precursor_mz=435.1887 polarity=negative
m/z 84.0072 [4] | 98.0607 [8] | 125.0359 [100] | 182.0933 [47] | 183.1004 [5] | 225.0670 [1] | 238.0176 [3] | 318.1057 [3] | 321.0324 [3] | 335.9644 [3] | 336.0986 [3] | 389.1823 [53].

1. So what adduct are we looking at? [M+HCOO]-
2. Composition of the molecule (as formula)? C19H26N4O5
3. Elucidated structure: n1c(C)noc1C1CN(C(=O)NCCc2cc(OC)ccc2OC)CC(C)O1
4. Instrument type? Bruker timsTOF Pro 2
5. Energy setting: 20/40/60 eV combined
6. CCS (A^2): 203.5
